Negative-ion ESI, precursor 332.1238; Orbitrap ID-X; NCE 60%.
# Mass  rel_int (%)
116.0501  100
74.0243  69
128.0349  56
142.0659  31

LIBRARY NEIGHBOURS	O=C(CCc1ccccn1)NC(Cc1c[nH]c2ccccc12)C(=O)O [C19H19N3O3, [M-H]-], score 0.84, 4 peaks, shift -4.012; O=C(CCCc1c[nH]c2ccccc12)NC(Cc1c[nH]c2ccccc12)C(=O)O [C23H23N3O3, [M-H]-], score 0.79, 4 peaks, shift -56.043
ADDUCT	[M-H]-
CANDIDATE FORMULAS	C11H20ClN7O3 (-1.6 ppm), C12H20F5N3S (+3.8 ppm), C12H15N9O3 (+3.9 ppm), C16H19N3O5 (-4.2 ppm), C19H21ClFNO (+4.5 ppm); 23 CHNOPSFCl formulas within 5 ppm
FORMULA	C16H19N3O5
CLASS	Organic acids and derivatives > Carboxylic acids and derivatives > Amino acids, peptides, and analogues
GROUPS	carboxylic acid, amide, primary amine, benzene ring, indole
SMILES	NC(CCC(=O)NC(Cc1c[nH]c2ccccc12)C(=O)O)C(=O)O
NAME	Bestim
